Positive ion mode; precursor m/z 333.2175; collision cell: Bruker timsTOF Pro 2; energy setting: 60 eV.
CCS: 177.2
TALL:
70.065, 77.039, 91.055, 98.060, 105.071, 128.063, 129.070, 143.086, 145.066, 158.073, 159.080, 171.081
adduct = [M+H]+
formula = C19H28N2O3
smiles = Cc1ccc(OC)c(C2(CNC(=O)N(C)CC=C)CCOCC2)c1
